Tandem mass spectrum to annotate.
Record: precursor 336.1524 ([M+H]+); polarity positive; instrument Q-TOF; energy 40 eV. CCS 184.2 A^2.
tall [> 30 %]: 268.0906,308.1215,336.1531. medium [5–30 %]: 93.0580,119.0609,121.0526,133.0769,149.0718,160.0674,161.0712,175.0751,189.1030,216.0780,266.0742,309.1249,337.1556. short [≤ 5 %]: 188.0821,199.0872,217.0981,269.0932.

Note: [M+H]+ assumed; M = 336.1524 - 1.0073 = 335.1451 Da.
45 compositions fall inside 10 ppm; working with C17H19F2N3O2 (+1.8 ppm; RDBE 9).
Observed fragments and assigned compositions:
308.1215 C15H16F2N3O2+, loss of ethylene (C2H4)
268.0906 C12H12F2N3O2+, loss of C5H8
266.0742 C12H10F2N3O2+, loss of C5H10
216.0780 C11H10N3O2+, loss of C6H10F2
188.0821 C10H10N3O+, loss of C7H10F2O
161.0712 C9H9N2O+, loss of C8H11F2NO
119.0609 C7H7N2+, loss of C10H13F2NO2
Pieces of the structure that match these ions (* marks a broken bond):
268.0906 *N(CC(F)F)C(=O)c1coc(-c2ccnc(C)c2)n1
266.0742 *N(CC(F)F)C(=O)c1coc(-c2ccnc(C)c2)n1
161.0712 *c1coc(-c2ccnc(C)c2)n1
Taken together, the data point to N-(cyclobutylmethyl)-N-(2,2-difluoroethyl)-2-(2-methylpyridin-4-yl)-1,3-oxazole-4-carboxamide (C17H19F2N3O2; Cc1cc(-c2nc(C(=O)N(CC(F)F)CC3CCC3)co2)ccn1).
